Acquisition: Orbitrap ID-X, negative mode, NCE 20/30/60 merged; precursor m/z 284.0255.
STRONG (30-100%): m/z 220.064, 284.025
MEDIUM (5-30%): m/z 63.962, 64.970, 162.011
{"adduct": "[M-H]-", "formula": "C11H12ClN3O2S", "class": "Isoquinolines and derivatives", "smiles": "NCCNS(=O)(=O)c1ccc(Cl)c2ccncc12"}
